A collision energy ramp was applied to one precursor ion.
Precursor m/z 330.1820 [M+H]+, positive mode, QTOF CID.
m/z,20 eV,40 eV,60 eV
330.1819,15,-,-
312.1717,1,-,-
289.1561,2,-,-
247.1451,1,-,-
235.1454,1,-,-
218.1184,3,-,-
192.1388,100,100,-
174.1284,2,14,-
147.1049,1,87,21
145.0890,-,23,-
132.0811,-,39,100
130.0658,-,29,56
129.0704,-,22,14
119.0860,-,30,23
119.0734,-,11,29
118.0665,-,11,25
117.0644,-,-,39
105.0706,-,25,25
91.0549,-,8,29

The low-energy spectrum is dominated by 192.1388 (C12H18NO+), the high-energy spectrum by 132.0811 (C9H10N+).
1. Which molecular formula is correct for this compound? C18H23N3O3
2. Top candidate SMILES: CCc1ccc(C2CN(C(=O)NCc3cc(C)no3)CCO2)cc1
